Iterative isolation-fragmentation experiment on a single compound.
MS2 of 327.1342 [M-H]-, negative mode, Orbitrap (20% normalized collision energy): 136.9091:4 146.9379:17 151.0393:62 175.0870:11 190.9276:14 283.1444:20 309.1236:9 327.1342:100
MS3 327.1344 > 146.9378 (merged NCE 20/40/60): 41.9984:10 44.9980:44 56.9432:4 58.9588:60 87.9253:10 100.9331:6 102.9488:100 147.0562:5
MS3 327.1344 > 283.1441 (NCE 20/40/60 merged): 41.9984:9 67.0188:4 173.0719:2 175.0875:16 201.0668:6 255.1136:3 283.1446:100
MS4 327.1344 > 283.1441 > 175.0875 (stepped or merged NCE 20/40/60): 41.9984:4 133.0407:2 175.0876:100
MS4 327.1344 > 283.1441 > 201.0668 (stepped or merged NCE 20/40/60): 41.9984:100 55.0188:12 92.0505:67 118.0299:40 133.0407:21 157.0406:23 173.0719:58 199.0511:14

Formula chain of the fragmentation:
C18H19N2O4- -(CO2)-> C17H19N2O2- -(C7H8O)-> C10H11N2O-
C18H19N2O4- -(CO2)-> C17H19N2O2- -(C6H10)-> C11H9N2O2-
- Provide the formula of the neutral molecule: C18H20N2O4
- Can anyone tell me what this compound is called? 6-{[4-(2-oxo-1-pyrrolidinyl)anilino]carbonyl}-3-cyclohexene-1-carboxylic acid
- Structure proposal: O=C(O)C1CC=CCC1C(=O)Nc1ccc(N2CCCC2=O)cc1
